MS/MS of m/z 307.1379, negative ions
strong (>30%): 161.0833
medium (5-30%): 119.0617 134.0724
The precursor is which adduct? [M-H]-
What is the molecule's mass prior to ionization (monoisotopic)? 308.1449
Top-ranked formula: C15H18F2N4O
What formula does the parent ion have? C15H17F2N4O-
MS2 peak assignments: 161.0833 C8H9N4-; 134.0724 C7H8N3-
Putative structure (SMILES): Cc1[nH]c2ncnc(NC(=O)C3CCC(F)(F)CC3)c2c1C
Which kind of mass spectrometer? Bruker timsTOF Pro 2
CE: 40 eV
CCS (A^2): 171.5
